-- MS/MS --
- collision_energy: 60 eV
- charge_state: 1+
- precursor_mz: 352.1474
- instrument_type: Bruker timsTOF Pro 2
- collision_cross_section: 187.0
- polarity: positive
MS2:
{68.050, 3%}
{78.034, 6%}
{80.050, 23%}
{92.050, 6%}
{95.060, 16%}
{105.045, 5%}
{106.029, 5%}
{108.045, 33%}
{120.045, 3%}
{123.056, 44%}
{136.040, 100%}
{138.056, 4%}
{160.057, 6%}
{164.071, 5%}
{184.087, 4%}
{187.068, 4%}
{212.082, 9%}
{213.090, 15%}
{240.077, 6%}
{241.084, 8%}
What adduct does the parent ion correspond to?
[M+H]+
What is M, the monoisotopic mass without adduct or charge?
351.1394
Precursor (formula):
C17H20F2N3O3+
What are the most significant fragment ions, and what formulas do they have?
136.040 C7H6NO2+, 123.056 C6H7N2O+, 108.045 C6H6NO+
What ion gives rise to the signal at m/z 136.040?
C7H6NO2+
What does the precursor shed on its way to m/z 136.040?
C10H14F2N2O
Molecular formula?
C17H19F2N3O3
What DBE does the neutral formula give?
9
Functional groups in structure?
amide; pyridine
Compound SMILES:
CCOc1nc(C)ccc1C(=O)NCc1ccnc(OCC(F)F)c1
Q: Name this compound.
N-{[2-(2,2-difluoroethoxy)pyridin-4-yl]methyl}-2-ethoxy-6-methylpyridine-3-carboxamide
